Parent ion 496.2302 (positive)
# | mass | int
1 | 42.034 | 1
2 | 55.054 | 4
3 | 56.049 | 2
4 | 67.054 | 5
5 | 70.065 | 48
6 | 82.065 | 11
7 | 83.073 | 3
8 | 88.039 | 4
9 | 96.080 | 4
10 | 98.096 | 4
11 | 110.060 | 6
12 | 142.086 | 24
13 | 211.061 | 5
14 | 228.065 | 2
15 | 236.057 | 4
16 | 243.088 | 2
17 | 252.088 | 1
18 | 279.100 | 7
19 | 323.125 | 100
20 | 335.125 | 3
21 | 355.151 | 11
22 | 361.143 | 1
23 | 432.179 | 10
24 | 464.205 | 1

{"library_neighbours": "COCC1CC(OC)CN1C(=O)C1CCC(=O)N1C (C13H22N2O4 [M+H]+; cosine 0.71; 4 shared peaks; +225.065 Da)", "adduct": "[M+H]+", "neutral_mass": "495.2230", "formula": "C24H29N7O5", "fragments": "323.125 C16H15N6O2+; 142.086 C7H12NO2+; 70.065 C4H8N+", "class": "Benzene and substituted derivatives / Phenylcarbamic acid esters", "smiles": "COC(=O)Nc1ccc(-c2nc(N3CCOCC3)c3cnn(C4CCN(C(=O)OC)CC4)c3n2)cc1", "instrument": "Orbitrap ID-X", "collision_energy": "60% (normalized)"}
